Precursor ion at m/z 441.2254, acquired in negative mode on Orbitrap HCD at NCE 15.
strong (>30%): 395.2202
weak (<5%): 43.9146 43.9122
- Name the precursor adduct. [M+HCOO]-
- MolecularFormula: C21H28N6O2
- Which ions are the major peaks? 395.2202 C21H27N6O2-
- Structural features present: amide; pyridine; piperidine; pyrazole
- Substance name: 3-{1-[6-(azepan-1-yl)pyridine-3-carbonyl]piperidin-3-yl}-1H-pyrazole-5-carboxamide
- Report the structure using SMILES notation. NC(=O)c1cc(C2CCCN(C(=O)c3ccc(N4CCCCCC4)nc3)C2)[nH]n1
